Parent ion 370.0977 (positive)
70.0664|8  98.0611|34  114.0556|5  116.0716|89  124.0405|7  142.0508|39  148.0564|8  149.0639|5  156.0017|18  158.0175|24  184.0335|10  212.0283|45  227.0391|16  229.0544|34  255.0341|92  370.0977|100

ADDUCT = [M+H]+
FORMULA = C16H17ClFN3O4
PRECURSOR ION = C16H18ClFN3O4+
DIAGNOSTIC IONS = 70.0664 = pyrrolinium (proline/pyrrolidine immonium)
GROUPS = carboxylic acid; lactam; urea; benzene ring; pyrrolidine; aryl fluoride; aryl chloride
SMILES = O=C(O)C1CCN(C(=O)NC2CCN(c3ccc(F)c(Cl)c3)C2=O)C1
INSTRUMENT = Bruker timsTOF Pro 2
COLLISION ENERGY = 20/40/60 eV combined
CCS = 189.4
